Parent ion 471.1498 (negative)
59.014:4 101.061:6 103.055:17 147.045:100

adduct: [M-H]-
formula: C21H28O12
precursor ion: C21H27O12-
fragments: 147.045 C9H7O2-; 103.055 C8H7-; 101.061 C5H9O2-; 59.014 C2H3O2-
rdbe: 8
class: Cinnamic acids and derivatives / Cinnamic acid esters
smiles: O=C(C=Cc1ccccc1)OC1C(CO)OC(CO)(OC2OC(CO)C(O)C(O)C2O)C1O
instrument: Orbitrap ID-X
collision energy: NCE 60%
